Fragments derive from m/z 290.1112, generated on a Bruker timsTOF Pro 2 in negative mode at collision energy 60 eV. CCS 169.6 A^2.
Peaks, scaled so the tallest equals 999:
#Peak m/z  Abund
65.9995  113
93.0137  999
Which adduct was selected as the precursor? [M-H]-
Which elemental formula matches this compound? C15H15F2N3O
What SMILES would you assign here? Cn1cc(C(=O)NC(c2cc(F)ccc2F)C2CC2)cn1
